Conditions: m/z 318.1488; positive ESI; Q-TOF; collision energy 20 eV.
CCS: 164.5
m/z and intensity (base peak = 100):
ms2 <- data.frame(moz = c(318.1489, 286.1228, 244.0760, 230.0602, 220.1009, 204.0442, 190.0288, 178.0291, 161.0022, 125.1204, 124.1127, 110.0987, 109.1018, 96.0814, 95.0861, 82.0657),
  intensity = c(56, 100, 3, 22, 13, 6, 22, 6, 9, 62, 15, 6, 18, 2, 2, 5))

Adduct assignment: [M+H]+. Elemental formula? C13H23N3O4S. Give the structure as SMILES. COCCC1CCCCN(S(=O)(=O)c2c(N)noc2C)C1.
